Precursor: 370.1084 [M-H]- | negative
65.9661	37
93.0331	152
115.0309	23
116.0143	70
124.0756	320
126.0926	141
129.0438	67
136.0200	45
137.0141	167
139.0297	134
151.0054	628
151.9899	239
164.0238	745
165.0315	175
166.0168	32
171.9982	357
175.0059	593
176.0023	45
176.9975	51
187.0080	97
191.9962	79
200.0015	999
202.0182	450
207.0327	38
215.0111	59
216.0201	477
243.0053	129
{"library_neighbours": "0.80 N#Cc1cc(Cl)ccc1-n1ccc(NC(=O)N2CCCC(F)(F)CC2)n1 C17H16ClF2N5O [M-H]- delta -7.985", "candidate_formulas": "C18H18ClN5O2 (+2.1 ppm), C20H18FNO5 (-3.3 ppm), C12H19F2N3O8 (+4.5 ppm), C15H18FN3O7 (+7.5 ppm); 107 CHNOPSFCl formulas within 10 ppm", "formula": "C18H18ClN5O2", "rdbe": "12", "smiles": "N#Cc1cc(Cl)ccc1-n1ccc(NC(=O)N2CCC3CCC(O)C32)n1", "instrument": "Bruker timsTOF Pro 2", "collision_energy": "60 eV", "ccs": "205.0"}
